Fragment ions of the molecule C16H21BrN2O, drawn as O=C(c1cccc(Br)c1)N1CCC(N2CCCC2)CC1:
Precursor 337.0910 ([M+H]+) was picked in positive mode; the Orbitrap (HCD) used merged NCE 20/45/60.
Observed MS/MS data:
ABUNDANT [above 30% of base peak]: 182.944, 337.090
LESS ABUNDANT [5-30%]: 84.081, 153.139, 172.960, 266.018
LOW ABUNDANCE [below 5%]: 72.081, 211.971
